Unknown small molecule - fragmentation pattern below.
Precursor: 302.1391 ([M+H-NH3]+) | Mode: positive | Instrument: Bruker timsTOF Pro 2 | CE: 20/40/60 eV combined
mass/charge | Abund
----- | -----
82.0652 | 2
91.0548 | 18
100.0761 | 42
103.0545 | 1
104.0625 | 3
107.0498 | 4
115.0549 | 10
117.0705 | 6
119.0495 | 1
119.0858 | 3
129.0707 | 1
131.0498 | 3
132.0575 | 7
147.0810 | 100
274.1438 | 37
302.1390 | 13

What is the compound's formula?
C17H22N2O4
What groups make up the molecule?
amide; methoxy; benzene ring; morpholine
Structure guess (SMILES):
COc1ccc2c(c1)C(C(=O)N1CCOC(C)C1C(N)=O)CC2
What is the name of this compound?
(2R,3S)-4-(6-methoxy-2,3-dihydro-1H-indene-1-carbonyl)-2-methylmorpholine-3-carboxamide
